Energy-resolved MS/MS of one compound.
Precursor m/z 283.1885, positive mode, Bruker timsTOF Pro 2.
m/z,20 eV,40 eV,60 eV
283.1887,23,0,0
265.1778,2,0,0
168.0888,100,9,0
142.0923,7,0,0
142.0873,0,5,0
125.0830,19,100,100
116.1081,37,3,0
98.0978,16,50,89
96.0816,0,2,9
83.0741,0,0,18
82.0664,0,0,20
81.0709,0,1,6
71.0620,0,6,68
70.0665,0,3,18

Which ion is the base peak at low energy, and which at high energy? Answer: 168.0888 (C6H10N5O+) and 125.0830 (C5H9N4+), respectively.
Question: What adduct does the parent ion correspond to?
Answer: [M+H]+
Question: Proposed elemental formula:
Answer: C12H22N6O2
Question: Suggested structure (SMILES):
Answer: n1nc(N(C)C)[nH]c1CNC(=O)N1CCCC(C)(O)C1
